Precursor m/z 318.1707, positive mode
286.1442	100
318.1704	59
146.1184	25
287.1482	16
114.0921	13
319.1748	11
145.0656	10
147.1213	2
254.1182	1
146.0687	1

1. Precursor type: [M+H]+
2. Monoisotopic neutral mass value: 317.1627
3. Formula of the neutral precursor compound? C18H23NO4
4. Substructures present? amide; methoxy; benzene ring; pyrrolidine; furan
5. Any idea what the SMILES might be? COCC1CC(OC)CN1C(=O)Cc1c(C)oc2ccccc12
6. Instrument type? Bruker timsTOF Pro 2
7. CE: 20 eV
8. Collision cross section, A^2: 171.1
